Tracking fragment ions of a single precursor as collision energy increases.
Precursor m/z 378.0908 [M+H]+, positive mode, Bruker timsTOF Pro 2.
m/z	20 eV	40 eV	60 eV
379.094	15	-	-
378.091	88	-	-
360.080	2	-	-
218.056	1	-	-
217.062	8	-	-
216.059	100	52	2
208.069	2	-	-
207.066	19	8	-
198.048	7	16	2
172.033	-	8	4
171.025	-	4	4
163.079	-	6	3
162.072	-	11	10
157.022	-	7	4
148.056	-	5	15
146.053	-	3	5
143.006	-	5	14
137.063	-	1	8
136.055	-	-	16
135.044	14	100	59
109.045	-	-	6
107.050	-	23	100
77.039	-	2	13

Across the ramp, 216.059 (C10H12ClFNO+) is the base peak at the low end and 107.050 (C7H7O+) at the high end.
What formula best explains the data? C19H17ClFNO4
Assigned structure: O=C(O)c1ccc(CC(=O)N2CCOC(c3ccc(F)cc3Cl)C2)cc1
